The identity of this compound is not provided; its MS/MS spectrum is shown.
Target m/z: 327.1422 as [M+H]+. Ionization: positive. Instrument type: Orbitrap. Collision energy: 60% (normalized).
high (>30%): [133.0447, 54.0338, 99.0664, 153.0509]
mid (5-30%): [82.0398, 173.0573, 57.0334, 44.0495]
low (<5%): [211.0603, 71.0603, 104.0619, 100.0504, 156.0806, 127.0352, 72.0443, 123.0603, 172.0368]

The [M+H]+ assignment implies a neutral mass of 327.1422 - 1.0073 = 326.1349 Da.
Accurate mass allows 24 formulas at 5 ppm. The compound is C15H17F3N4O (-1.6 ppm, 8 rings plus double bonds).
Subformula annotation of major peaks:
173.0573 C9H8F3+, loss of C6H10N4O
153.0509 C9H7F2+, loss of C6H11FN4O
133.0447 C9H6F+, loss of C6H12F2N4O
99.0664 C3H7N4+, loss of C12H11F3O
82.0398 C3H4N3+, loss of C12H14F3NO
57.0334 C3H5O+, loss of C12H13F3N4
54.0338 C3H4N+, loss of C12H14F3N3O
Fragment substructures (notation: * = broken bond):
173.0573 *C(C)c1ccc(C(F)(F)F)cc1
99.0664 *NCc1cn(*)nn1
82.0398 *Cc1cn(*)nn1
57.0334 *C(=O)CC
ID: CCC(=O)NCc1cn(C(C)c2ccc(C(F)(F)F)cc2)nn1  FORMULA: C15H17F3N4O
